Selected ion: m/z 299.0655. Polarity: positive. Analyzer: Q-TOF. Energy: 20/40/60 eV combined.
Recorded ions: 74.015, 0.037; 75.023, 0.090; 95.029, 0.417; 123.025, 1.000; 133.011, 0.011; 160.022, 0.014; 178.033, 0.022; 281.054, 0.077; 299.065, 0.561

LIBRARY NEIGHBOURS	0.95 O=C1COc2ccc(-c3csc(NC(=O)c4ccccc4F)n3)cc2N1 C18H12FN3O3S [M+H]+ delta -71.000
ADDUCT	[M+H]+
CANDIDATE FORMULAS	C16H11FN2OS (+2.1 ppm), C15H10N2O5 (-2.5 ppm), C9H19N2O3PS2 (+2.5 ppm), C9H16Cl2N4O3 (-5.8 ppm), C10H13ClF6O (+7.8 ppm); 63 CHNOPSFCl formulas within 10 ppm
FORMULA	C16H11FN2OS
GROUPS	amide; benzene ring; thiazole; aryl fluoride
SMILES	N(C(=O)c1ccccc1F)c1nc(-c2ccccc2)cs1
